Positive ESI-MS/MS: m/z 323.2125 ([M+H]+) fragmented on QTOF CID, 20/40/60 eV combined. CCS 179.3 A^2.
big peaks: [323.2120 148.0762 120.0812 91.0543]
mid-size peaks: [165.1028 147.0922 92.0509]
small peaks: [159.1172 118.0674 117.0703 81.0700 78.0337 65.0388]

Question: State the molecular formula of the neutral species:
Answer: C21H26N2O
Question: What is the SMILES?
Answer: O=C(CCCc1ccccn1)NC1(Cc2ccccc2)CCCC1
